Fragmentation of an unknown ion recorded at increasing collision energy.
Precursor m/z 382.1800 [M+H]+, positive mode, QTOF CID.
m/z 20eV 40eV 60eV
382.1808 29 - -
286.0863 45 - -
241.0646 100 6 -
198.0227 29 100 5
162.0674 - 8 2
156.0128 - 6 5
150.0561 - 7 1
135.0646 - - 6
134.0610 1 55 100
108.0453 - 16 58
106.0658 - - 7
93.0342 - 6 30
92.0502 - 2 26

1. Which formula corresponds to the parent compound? C18H27N3O4S
2. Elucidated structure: CC(=O)Nc1ccc(S(=O)(=O)N(C)CC(=O)NC2CCCCCC2)cc1
3. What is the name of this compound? N-cycloheptyl-2-(N-methyl-4-acetamidobenzenesulfonamido)acetamide
